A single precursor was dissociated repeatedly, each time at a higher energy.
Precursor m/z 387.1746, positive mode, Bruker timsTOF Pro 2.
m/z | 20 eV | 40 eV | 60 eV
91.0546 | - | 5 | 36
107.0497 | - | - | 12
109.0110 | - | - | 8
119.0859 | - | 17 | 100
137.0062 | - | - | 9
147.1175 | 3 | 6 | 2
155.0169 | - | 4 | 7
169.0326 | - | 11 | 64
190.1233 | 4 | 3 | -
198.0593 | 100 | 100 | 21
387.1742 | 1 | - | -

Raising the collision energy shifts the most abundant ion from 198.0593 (C9H12NO2S+) to 119.0859 (C9H11+).
Ionization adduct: [M+H]+. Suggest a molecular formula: C21H26N2O3S. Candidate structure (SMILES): c1cccc2c1S(=O)(=O)CCN(C(=O)NC(C)Cc1ccc(C)cc1C)C2.
